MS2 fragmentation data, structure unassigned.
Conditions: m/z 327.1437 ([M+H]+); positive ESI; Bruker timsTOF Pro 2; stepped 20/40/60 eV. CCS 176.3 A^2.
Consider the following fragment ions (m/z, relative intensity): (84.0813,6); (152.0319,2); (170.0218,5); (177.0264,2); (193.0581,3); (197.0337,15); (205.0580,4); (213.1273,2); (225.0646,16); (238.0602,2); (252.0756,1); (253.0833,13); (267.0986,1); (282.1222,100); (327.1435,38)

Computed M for [M+H]+: 327.1437 - 1.0073 = 326.1364
Formula: C15H17F3N4O, +3.0 ppm, RDBE 8 (one of 47 candidates at 10 ppm).
The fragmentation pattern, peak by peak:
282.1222 C14H15F3N3+, loss of formamide (or NH3 + CO) (CH3NO)
225.0646 C11H8F3N2+, loss of C4H10N2O
197.0337 C9H4F3N2+, loss of C6H14N2O
170.0218 C8H3F3N+, loss of C7H15N3O
84.0813 C5H10N+, loss of C10H8F3N3O
This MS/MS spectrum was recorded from CC(C(N)=O)N1CCN(c2cc(C#N)ccc2C(F)(F)F)CC1, which has the formula C15H17F3N4O.
